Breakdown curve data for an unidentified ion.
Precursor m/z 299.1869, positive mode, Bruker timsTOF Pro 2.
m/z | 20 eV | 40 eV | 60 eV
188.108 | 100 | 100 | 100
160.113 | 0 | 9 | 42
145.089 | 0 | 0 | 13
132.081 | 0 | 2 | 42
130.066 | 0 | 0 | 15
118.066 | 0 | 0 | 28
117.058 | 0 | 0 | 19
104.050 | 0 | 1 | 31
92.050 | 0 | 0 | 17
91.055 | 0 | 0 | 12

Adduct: [M+H]+
Fragments: 188.108 C12H14NO+, 160.113 C11H14N+, 145.089 C10H11N+, 132.081 C9H10N+, 130.066 C9H8N+, 118.066 C8H8N+, 117.058 C8H7N+, 104.050 C7H6N+
Formula: C17H22N4O
Smiles: c1cnc(CN(C)C(=O)c2ccc(N3CCCCC3)cc2)[nH]1
